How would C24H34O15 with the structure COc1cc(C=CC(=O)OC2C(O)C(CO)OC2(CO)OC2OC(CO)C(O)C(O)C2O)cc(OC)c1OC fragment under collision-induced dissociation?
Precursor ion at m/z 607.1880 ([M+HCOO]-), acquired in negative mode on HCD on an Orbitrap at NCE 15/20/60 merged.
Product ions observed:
59.0134 / 81
71.0134 / 80
83.0134 / 60
85.0290 / 36
87.0082 / 30
89.0239 / 30
101.0239 / 28
103.0550 / 26
105.0706 / 25
113.0240 / 51
131.0500 / 44
133.0656 / 60
143.0342 / 30
161.0448 / 45
179.0553 / 42
179.0711 / 22
237.0760 / 999
279.0863 / 23
323.0975 / 596
561.1822 / 193
